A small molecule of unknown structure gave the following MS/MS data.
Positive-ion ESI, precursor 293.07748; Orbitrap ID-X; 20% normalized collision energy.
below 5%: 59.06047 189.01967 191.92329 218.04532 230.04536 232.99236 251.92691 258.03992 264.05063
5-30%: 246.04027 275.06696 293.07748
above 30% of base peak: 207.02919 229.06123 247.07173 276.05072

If [M+H]+ is correct, the neutral compound is 293.07748 - 1.0073 = 292.0702 Da.
My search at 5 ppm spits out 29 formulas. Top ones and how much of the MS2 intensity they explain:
C9H9ClN10 +0.6 ppm, 40%
C9H8F4N6O +2.2 ppm, 68%
C13H12N2O6 +2.3 ppm, 97%
C11H14F2N2O3S +3.0 ppm, 97%
C9H16F4N2S2 +3.8 ppm, 40%
Rather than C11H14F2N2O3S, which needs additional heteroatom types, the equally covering C13H12N2O6 is selected (+2.3 ppm, RDBE 9).
Which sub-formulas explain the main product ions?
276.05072 C13H10NO6+, loss of ammonia (H3N)
275.06696 C13H11N2O5+, loss of water (H2O)
247.07173 C12H11N2O4+, loss of formic acid (or H2O + CO) (CH2O2)
246.04027 C12H8NO5+, loss of CH5NO
229.06123 C12H9N2O3+, loss of CH4O3
Matched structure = HADA, C13H12N2O6, NC(CNC(=O)c1cc2ccc(O)cc2oc1=O)C(=O)O
